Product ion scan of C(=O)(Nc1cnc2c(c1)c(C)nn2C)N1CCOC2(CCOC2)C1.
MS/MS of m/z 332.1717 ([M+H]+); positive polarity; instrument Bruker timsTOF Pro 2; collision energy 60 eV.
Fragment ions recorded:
- 189.078 100.0
- 174.054 26.7
- 173.047 9.7 C8H5N4O+
- 172.051 4.2 C9H6N3O+
- 161.048 2.6
- 160.051 3.9 C8H6N3O+
- 148.051 32.3
- 146.062 6.3
- 133.040 3.2
- 133.027 4.1
- 121.040 14.9 C6H5N2O+
- 120.056 7.1
- 119.025 53.0
- 117.047 3.4 C7H5N2+
- 108.032 2.8
- 105.045 6.4
- 93.046 2.8 C5H5N2+
- 91.029 9.5
- 78.034 2.5 C5H4N+
CCS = 181.9
